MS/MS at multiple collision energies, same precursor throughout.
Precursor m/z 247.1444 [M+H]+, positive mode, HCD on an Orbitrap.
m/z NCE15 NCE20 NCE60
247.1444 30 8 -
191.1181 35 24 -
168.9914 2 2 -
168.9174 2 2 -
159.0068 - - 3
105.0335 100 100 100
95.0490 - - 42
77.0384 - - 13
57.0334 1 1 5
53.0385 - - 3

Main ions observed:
191.1181 C11H15N2O+; 105.0335 C7H5O+; 95.0490 C6H7O+; 77.0384 C6H5+
Molecular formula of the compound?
C14H18N2O2
Suggested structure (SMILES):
C(C)C(=O)N1CCN(C(=O)c2ccccc2)CC1
Compound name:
Sunifiram
